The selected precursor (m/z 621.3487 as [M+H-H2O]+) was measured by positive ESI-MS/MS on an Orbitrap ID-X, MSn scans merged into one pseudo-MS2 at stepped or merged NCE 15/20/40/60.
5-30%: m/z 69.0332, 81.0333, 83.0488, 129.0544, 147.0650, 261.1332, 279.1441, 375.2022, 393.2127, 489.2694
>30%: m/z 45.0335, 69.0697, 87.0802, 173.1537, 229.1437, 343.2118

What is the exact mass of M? 638.3514. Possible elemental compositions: C30H54O14 (+1.0 ppm), C28H58F3N2O4PS2 (-1.2 ppm), C34H49F3N2O6 (-3.6 ppm); 230 CHNOPSFCl formulas within 5 ppm. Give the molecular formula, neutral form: C30H54O14. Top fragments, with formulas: 343.2118 C18H31O6+, 229.1437 C12H21O4+, 173.1537 C10H21O2+. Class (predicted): Depsipeptides. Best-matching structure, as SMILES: CCC(C)C(O)C(=O)OC(C(=O)OC(C(=O)OC(C(=O)OCC(O)C(O)C(O)C(O)CO)C(C)CC)C(C)CC)C(C)CC.
